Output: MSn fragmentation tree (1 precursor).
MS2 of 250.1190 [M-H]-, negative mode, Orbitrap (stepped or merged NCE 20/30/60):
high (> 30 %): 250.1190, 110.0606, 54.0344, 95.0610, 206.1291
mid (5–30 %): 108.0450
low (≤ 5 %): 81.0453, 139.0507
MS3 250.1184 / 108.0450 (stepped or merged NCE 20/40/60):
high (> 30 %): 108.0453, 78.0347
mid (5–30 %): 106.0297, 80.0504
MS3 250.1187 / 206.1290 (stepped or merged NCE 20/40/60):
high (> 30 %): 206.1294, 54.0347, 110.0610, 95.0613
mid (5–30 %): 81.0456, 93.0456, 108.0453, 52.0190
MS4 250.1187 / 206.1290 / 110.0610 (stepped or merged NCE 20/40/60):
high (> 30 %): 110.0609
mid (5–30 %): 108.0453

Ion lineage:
C12H16N3O3-, minus C6H10N2O2 gives C6H6NO-
C12H16N3O3-, minus CO2 gives C11H16N3O-, minus C5H8N2 gives C6H8NO-
FORMULA	C12H17N3O3
SMILES	Cc1cc(C(=O)N2CCCCC2C(=O)O)n(C)n1
